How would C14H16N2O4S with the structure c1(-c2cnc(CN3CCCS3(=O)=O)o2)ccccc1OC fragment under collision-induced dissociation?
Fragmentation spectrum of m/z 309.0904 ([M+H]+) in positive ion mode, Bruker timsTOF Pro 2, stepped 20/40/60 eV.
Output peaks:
mass=77.039, height=8; mass=79.055, height=6; mass=103.055, height=7; mass=105.070, height=47; mass=133.066, height=27; mass=135.045, height=17; mass=188.072, height=100; mass=309.091, height=9
